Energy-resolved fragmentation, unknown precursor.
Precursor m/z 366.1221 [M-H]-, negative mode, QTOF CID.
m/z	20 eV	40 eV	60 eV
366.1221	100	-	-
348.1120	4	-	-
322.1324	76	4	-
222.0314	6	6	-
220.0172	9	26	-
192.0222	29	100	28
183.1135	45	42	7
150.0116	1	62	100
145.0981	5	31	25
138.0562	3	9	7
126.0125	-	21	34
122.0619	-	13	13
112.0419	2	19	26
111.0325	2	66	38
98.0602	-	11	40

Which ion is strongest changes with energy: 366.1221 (C17H21ClN3O4-) at the low end, 150.0116 (C8H5ClN-) at the high end.
- Annotate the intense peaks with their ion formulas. 322.1324 C16H21ClN3O2-, 220.0172 C11H7ClNO2-, 192.0222 C10H7ClNO-, 183.1135 C9H15N2O2-, 150.0116 C8H5ClN-, 145.0981 C6H13N2O2-, 126.0125 C6H5ClN-, 122.0619 C7H8NO-
- Chemical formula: C17H22ClN3O4
- Compound: 2-{1-[1-(4-chlorophenyl)-5-oxopyrrolidin-3-yl]-N-[2-(dimethylamino)ethyl]formamido}acetic acid
- Proposed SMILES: CN(C)CCN(CC(=O)O)C(=O)C1CC(=O)N(c2ccc(Cl)cc2)C1
